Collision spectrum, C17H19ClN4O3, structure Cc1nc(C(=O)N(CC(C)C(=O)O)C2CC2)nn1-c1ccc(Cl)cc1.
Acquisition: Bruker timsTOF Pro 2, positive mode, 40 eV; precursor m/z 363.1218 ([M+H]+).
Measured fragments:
+++ (> 30 %) at m/z 220.0278.
++ (5–30 %) at m/z 151.0064; 238.0382.
+ (≤ 5 %) at m/z 111.0004; 219.0436.
